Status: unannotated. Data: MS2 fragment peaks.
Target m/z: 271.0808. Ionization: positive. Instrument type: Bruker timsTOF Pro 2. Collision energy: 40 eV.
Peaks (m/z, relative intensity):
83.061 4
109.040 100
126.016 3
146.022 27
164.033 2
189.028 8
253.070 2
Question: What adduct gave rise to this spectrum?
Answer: [M+H]+
Question: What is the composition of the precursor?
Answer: C11H10F3N4O+
Question: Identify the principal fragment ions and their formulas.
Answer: 189.028 C7H4F3N2O+; 146.022 C6H3F3N+; 109.040 C5H5N2O+; 83.061 C4H7N2+
Question: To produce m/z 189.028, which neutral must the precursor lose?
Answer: C4H6N2
Question: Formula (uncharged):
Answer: C11H9F3N4O
Question: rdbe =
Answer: 8
Question: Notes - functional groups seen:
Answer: amide, pyridine, pyrazole, trifluoromethyl
Question: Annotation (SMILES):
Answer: C(=O)(Nc1cc(C(F)(F)F)ccn1)c1ccnn1C
